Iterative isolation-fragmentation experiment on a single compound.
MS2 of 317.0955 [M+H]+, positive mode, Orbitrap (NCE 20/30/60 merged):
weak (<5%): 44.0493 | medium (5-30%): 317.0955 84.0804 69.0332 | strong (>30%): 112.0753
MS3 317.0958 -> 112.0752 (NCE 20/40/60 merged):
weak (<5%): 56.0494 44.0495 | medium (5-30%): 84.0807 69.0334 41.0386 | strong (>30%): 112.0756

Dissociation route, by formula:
C16H17N2O3S+ -(C10H7NO2S)-> C6H10NO+
- Formula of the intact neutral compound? C16H16N2O3S
- Identify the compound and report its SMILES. O=C1CCCN1CCN1c2cccc3cccc(c23)S1(=O)=O
